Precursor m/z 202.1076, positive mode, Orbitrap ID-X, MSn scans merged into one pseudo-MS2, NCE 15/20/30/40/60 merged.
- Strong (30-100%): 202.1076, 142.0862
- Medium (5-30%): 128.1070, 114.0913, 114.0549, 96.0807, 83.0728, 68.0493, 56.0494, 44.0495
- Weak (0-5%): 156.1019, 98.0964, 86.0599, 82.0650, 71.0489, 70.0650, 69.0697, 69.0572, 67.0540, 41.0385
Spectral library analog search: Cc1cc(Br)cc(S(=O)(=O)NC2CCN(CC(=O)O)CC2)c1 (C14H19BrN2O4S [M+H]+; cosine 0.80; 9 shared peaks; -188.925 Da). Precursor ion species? [M+H]+. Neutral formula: C9H15NO4. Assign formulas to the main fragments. 142.0862 C7H12NO2+, 96.0807 C6H10N+, 68.0493 C4H6N+. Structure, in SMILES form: COC1CCCCN(CC(=O)O)C1=O. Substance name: 2-(3-methoxy-2-oxoazepan-1-yl)acetic acid.
